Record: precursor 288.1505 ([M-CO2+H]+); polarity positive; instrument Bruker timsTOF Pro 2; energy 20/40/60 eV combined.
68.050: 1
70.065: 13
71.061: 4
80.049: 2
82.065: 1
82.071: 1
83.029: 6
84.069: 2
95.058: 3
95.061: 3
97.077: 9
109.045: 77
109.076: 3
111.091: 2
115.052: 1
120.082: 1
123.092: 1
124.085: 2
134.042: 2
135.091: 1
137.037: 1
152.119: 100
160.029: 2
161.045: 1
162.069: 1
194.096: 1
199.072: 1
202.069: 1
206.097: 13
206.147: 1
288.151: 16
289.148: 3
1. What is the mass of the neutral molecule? 331.1332
2. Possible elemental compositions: C17H18FN3O3 (-0.5 ppm), C13H17N9S (+0.9 ppm), C16H23ClFNO3 (-6.0 ppm), C9H23ClFN7OS (-8.1 ppm); 54 CHNOPSFCl formulas within 10 ppm
3. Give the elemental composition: C17H18FN3O3
4. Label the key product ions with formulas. 206.097 C12H13FNO+; 152.119 C8H14N3+; 109.076 C6H9N2+; 109.045 C7H6F+; 97.077 C5H9N2+; 95.058 C5H7N2+; 70.065 C4H8N+
5. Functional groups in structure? amide, benzene ring, aryl fluoride
6. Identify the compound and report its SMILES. O=C(Cc1cccc(F)c1)N1CCCN(C(=O)c2ccon2)CC1
